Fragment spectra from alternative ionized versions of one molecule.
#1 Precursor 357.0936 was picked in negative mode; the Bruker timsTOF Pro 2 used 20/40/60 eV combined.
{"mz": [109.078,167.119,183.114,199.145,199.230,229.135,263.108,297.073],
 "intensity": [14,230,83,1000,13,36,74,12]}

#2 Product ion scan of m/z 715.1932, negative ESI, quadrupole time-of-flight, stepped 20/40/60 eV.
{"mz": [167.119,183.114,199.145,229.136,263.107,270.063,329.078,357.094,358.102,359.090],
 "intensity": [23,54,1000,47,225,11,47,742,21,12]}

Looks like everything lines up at 358.1009 from 357.0936 as [M-H]-; 358.1002 from 715.1932 as [2M-H]- neutral.
1. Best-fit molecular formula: C12H20F2N2O6S
2. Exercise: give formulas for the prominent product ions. from the [M-H]- precursor, 263.108 C10H19N2O4S-; 199.145 C10H19N2O2-; 183.114 C9H15N2O2-; 167.119 C9H15N2O-
3. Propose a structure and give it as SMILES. COC(C)(C(=O)O)C(=O)NCC1CCN(S(=O)(=O)C(F)F)CC1
